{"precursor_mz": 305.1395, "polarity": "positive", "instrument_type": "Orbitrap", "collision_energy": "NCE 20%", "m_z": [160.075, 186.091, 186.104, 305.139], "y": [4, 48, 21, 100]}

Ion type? [M+H]+
MONOISOTOPIC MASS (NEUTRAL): 304.1324
Formula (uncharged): C18H16N4O
Any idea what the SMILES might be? N#Cc1ccc(N2CCCC(c3nc4ccccc4o3)C2)nc1
